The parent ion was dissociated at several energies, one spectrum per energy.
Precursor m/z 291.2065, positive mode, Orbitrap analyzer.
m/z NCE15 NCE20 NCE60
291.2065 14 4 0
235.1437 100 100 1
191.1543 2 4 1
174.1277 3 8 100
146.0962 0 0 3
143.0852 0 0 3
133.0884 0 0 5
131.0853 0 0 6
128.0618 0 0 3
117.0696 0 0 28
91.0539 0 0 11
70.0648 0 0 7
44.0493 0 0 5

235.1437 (C13H19N2O2+) dominates at low energy and 174.1277 (C12H16N+) at high energy.
Which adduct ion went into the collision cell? [M+H]+
Which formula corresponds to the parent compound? C17H26N2O2
Compound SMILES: CN1CC(NC(=O)OC(C)(C)C)CC(c2ccccc2)C1
